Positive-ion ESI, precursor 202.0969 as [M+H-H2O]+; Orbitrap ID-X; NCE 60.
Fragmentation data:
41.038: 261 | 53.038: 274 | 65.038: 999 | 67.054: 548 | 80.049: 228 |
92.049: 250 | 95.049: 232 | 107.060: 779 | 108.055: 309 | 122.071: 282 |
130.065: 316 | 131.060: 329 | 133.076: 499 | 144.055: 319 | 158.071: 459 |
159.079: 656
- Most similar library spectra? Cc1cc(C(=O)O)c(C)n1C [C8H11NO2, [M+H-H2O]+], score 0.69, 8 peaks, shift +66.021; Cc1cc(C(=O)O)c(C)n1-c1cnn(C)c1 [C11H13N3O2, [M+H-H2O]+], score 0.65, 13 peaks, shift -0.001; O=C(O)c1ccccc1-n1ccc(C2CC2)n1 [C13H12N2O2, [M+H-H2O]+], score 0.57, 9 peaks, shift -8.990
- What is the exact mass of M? 219.1008
- Possible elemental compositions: C6H14ClN7 (+1.2 ppm), C11H13N3O2 (-2.7 ppm), C6H13F4N3O (+3.3 ppm)
- What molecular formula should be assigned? C11H13N3O2
- PRECURSOR_FORMULA: C11H12N3O+
- Which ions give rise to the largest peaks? 159.079 C9H9N3+; 158.071 C9H8N3+; 144.055 C8H6N3+; 92.049 C6H6N+; 80.049 C5H6N+
- Translate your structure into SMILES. Cc1cc(C(=O)O)c(C)n1-c1ccn(C)n1
